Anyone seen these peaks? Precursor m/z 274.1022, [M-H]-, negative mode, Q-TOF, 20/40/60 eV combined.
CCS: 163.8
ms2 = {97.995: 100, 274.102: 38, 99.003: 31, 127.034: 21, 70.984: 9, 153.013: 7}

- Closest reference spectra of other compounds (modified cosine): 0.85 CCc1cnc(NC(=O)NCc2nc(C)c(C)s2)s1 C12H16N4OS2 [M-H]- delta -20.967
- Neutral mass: 275.1092
- Which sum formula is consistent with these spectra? C14H17N3OS
- Note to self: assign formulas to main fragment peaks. 153.013 C6H5N2OS-, 127.034 C5H7N2S-, 99.003 C3H3N2S-, 97.995 C3H2N2S-
- Functional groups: amide, thioether, benzene ring, imidazole
- Proposed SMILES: CC(Sc1ncc[nH]1)C(=O)NC(C)c1ccccc1
- What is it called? 2-(1H-imidazol-2-ylsulfanyl)-N-(1-phenylethyl)propanamide
